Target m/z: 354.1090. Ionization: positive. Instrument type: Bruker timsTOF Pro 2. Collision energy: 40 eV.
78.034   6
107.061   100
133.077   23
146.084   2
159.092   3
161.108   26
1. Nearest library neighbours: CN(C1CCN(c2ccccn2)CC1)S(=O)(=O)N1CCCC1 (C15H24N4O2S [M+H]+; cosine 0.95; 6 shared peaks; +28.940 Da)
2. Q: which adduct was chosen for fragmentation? [M+H]+
3. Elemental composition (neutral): C16H17F2N3O2S
4. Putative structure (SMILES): O=S(=O)(NC1CCN(c2ccccn2)CC1)c1c(F)cccc1F
